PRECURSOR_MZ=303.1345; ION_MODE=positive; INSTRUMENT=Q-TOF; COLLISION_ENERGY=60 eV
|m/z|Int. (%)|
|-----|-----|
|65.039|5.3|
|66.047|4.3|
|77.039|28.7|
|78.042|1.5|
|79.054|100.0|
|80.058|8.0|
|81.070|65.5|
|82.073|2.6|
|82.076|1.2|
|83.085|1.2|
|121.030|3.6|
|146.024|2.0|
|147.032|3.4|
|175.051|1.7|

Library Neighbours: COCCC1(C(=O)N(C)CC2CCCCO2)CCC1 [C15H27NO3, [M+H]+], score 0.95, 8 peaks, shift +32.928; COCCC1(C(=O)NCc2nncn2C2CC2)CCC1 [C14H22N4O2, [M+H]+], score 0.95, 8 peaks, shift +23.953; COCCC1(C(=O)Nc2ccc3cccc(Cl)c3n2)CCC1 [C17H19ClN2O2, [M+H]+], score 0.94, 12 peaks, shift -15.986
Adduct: [M+H]+
Candidate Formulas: C16H18N2O4 (+1.9 ppm), C19H17F3 (-3.3 ppm), C14H23FN2S2 (-4.8 ppm), C10H23ClN2O6 (+9.1 ppm); 41 CHNOPSFCl formulas within 10 ppm
Formula: C16H18N2O4
Smiles: COCCC1(c2nc(-c3ccc4c(c3)OCO4)no2)CCC1
